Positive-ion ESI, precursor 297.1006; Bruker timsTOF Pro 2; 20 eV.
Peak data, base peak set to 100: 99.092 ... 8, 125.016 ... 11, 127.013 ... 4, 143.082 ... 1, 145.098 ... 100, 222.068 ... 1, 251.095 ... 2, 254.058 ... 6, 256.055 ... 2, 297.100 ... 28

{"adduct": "[M+H]+", "neutral_mass": "296.0928", "precursor_ion": "C14H18ClN2O3+", "fragments": "254.058 C12H13ClNO3+, 145.098 C6H13N2O2+, 125.016 C7H6Cl+, 99.092 C5H11N2+", "diagnostic_ions": "125.016 = chlorobenzyl", "formula": "C14H17ClN2O3", "rdbe": "7", "groups": "carboxylic acid, amide, tertiary amine, benzene ring, piperazine, aryl chloride", "smiles": "O=C(O)CN1CCN(C(=O)Cc2ccccc2Cl)CC1"}
